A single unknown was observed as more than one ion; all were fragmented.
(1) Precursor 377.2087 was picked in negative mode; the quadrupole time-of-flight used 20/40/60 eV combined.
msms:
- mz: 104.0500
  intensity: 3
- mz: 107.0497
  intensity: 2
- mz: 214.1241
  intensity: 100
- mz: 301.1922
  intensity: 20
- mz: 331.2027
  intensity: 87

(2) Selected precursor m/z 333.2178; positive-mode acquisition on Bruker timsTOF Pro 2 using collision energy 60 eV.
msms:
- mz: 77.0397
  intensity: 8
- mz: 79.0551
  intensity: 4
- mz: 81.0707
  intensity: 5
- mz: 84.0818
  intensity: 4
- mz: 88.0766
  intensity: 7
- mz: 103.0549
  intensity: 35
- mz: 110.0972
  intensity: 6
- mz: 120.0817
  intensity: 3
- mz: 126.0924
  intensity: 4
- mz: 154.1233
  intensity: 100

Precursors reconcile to 332.2105 from 377.2087 as [M+HCOO]-, 332.2105 from 333.2178 as [M+H]+.
Formula	C19H28N2O3
Fragments	from the [M+HCOO]- precursor, 331.2027 C19H27N2O3-, 301.1922 C18H25N2O2-, 214.1241 C14H16NO-
Smiles	O=C(CC1(N2CCOCC2)CCCC1)NC(CO)c1ccccc1
